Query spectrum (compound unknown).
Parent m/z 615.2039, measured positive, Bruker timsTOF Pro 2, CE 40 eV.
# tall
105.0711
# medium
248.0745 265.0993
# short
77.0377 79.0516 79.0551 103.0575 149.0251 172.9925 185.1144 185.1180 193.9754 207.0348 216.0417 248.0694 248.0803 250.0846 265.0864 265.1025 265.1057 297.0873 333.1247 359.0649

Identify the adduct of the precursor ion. [2M+H]+. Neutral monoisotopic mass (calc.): 307.0991. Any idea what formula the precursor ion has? C28H35N6O6S2+. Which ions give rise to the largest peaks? 265.0993 C13H17N2O2S+, 248.0745 C13H14NO2S+, 105.0711 C8H9+. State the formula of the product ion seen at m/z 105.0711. C8H9+. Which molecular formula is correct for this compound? C14H17N3O3S. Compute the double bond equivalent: 8. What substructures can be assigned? amide, sulfonamide, benzene ring. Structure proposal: Cc1ccc(CNS(=O)(=O)c2cc(C(N)=O)n(C)c2)cc1.
